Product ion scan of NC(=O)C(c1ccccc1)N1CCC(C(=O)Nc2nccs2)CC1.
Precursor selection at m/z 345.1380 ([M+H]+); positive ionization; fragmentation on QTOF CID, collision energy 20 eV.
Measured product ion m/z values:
	200.1079=2% [C13H14NO+]
	217.1345=4% [C13H17N2O+]
	245.1289=67% [C14H17N2O2+]
	300.1175=26% [C16H18N3OS+]
	345.1385=100% [C17H21N4O2S+]
CCS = 176.4
